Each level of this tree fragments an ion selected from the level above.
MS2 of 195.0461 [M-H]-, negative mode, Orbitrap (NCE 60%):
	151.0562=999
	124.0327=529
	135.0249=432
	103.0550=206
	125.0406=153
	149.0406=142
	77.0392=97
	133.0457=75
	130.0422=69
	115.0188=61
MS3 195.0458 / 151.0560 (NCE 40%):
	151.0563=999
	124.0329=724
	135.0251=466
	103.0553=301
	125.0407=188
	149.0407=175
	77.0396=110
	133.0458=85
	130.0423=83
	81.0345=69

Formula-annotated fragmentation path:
C10H8FO3-, minus CO2 gives C9H8FO-
FORMULA	C10H9FO3
SMILES	O=C(O)C1COc2ccc(F)cc2C1
